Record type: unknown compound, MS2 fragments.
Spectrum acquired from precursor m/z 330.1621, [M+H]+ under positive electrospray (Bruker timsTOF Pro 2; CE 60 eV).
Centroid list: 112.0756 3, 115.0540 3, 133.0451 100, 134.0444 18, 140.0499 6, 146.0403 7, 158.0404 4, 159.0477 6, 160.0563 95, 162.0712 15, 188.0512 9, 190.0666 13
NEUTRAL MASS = 329.1540
PRECURSOR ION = C18H21FN3O2+
FRAGMENTS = 190.0666 C11H9FNO+; 188.0512 C11H7FNO+; 162.0712 C10H9FN+; 160.0563 C10H7FN+; 146.0403 C9H5FN+
FORMULA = C18H20FN3O2
RDBE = 10
GROUPS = amide; tertiary amine; benzene ring; pyridine; morpholine; pyrrolidine; aryl fluoride
SMILES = Cc1nc2cc(F)ccc2cc1C(=O)N1CC2OCCN(C)C2C1
